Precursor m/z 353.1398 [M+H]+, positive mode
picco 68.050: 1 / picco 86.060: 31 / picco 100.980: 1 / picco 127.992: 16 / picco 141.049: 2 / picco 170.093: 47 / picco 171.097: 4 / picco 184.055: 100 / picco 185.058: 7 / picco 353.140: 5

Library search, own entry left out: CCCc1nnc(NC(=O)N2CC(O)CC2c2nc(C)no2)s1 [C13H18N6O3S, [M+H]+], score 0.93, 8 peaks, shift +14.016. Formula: C14H20N6O3S. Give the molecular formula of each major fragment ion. 184.055 C7H10N3OS+, 170.093 C7H12N3O2+, 86.060 C4H8NO+. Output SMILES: Cc1noc(C2CC(O)CN2C(=O)Nc2nnc(C(C)(C)C)s2)n1. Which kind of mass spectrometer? Bruker timsTOF Pro 2. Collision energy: 20/40/60 eV combined. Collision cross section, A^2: 184.7.
